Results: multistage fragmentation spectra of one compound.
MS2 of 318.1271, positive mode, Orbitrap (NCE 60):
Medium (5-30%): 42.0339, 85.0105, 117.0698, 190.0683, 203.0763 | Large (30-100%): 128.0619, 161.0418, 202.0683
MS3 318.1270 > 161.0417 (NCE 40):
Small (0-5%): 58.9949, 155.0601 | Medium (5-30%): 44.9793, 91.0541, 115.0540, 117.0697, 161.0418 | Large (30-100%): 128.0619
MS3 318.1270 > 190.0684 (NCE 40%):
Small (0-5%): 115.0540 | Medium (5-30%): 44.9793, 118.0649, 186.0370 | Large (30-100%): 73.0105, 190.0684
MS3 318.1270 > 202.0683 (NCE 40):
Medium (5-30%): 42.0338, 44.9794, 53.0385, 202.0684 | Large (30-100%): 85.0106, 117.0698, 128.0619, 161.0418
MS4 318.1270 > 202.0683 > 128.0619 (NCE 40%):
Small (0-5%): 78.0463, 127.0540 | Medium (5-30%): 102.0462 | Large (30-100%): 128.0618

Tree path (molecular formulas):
C16H20N3O2S+ -(C5H8N2O2)-> C11H12NS+
C16H20N3O2S+ -(C4H8N2O2)-> C12H12NS+
The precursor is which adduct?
[M+H]+
Write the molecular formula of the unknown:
C16H19N3O2S
Resolved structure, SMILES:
CC(=O)NCC(=O)NCc1sc(-c2ccccc2C)nc1C
